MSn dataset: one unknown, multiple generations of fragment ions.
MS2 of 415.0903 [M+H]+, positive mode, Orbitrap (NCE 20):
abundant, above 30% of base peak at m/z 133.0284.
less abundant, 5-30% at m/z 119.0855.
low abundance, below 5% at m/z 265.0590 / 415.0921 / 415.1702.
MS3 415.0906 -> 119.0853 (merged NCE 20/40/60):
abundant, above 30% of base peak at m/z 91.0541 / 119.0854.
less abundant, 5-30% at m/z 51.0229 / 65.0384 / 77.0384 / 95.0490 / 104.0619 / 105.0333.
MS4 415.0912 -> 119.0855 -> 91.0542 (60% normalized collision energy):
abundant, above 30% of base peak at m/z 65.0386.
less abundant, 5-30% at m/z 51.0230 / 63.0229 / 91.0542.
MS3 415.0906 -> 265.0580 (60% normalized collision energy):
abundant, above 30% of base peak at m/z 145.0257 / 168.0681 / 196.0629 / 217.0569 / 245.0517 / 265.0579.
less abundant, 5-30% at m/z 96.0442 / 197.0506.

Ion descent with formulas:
C21H14F3N2O4+ -(C8H6O3)-> C13H8F3N2O+
formula	C21H13F3N2O4
class	Benzofuranones
smiles	O=C1OC(OC(=O)c2cccnc2Nc2cccc(C(F)(F)F)c2)c2ccccc21
name	Talniflumate
